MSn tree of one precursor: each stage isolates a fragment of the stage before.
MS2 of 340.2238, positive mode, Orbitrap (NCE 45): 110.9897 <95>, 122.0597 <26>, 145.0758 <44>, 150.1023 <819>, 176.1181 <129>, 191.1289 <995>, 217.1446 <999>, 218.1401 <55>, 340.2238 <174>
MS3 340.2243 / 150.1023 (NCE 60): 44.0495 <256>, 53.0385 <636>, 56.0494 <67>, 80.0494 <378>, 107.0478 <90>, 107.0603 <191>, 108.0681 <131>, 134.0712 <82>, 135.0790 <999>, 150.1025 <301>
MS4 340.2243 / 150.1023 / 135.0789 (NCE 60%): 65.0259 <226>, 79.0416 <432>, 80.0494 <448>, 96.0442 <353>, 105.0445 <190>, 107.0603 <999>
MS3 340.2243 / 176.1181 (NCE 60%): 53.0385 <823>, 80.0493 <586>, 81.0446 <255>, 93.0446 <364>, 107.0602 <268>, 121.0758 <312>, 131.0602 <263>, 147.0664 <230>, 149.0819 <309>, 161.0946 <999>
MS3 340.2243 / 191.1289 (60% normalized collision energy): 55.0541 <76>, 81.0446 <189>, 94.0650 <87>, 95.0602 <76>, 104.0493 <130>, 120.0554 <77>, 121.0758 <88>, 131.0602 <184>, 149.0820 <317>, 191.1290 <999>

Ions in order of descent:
C18H26N7+, minus C10H14N4 gives C8H12N3+, minus CH3 gives C7H9N3+
C18H26N7+, minus C8H12N4 gives C10H14N3+
C18H26N7+, minus C8H11N3 gives C10H15N4+
{"adduct": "[M+H]+", "formula": "C18H25N7", "smiles": "CCc1cc(N2CCN(c3nccc(N4CCCC4)n3)CC2)ncn1"}
